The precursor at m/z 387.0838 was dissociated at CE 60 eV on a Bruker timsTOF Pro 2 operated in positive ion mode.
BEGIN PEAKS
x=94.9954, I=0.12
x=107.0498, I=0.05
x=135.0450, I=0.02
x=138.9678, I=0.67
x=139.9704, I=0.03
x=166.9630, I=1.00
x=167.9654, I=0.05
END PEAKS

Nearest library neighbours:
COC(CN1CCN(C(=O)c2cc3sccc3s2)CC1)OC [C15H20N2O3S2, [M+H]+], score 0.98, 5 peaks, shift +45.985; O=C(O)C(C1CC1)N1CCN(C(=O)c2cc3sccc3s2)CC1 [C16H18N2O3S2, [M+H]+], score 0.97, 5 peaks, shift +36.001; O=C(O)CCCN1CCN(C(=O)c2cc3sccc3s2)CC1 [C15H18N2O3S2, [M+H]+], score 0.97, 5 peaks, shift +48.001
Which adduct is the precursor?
[M+H]+
Elemental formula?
C19H18N2O3S2
Deduced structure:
O=C(O)c1ccc(CN2CCN(C(=O)c3cc4sccc4s3)CC2)cc1
Compound:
4-[(4-{thieno[3,2-b]thiophene-2-carbonyl}piperazin-1-yl)methyl]benzoic acid
